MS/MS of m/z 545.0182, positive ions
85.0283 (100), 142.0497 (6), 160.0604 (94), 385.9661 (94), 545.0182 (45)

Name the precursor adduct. [M+H]+. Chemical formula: C18H18ClIN6O4. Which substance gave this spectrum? 2-Cl-IB-Meca. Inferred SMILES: c1(I)cccc(CNc2nc(Cl)nc3c2ncn3C2OC(C(=O)NC)C(O)C2O)c1. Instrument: Orbitrap ID-X. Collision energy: 20% (normalized).
